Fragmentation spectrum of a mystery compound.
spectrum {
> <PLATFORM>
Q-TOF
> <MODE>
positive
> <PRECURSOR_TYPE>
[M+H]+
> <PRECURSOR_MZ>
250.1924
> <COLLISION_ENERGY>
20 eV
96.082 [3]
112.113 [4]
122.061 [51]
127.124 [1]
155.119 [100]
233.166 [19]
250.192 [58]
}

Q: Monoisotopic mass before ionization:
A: 249.1841
Q: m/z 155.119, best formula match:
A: C8H15N2O+
Q: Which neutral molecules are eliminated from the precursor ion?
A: H3N (ammonia) to 233.166
Q: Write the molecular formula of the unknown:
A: C14H23N3O
Q: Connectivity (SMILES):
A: C(N)C1C(C)CCCN1C(=O)c1ccc(C)n1C
